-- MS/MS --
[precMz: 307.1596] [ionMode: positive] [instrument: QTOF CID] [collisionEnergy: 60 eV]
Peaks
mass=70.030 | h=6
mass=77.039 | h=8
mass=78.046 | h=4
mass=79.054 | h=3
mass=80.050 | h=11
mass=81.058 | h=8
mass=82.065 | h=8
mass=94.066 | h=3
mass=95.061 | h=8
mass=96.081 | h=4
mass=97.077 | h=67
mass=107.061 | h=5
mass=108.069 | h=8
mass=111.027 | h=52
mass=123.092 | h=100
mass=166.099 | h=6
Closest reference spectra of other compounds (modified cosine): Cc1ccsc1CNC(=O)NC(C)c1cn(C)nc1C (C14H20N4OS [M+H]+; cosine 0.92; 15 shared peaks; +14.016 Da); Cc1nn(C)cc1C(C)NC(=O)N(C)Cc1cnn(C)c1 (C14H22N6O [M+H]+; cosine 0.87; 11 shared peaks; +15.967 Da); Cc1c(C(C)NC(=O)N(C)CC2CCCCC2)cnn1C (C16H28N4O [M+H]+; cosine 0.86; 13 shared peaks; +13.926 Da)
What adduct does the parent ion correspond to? [M+H]+
Possible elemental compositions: C15H22N4OS (+2.9 ppm), C20H19FN2 (-3.0 ppm), C13H24FN2O3P (+4.8 ppm), C14H26O5S (+7.3 ppm), C12H18N8O2 (-9.6 ppm); 26 CHNOPSFCl formulas within 10 ppm
Based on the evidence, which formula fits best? C15H22N4OS
What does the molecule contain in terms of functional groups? urea; thiophene; pyrazole
Inferred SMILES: Cc1ccc(CN(C)C(=O)NC(C)c2cnn(C)c2C)s1
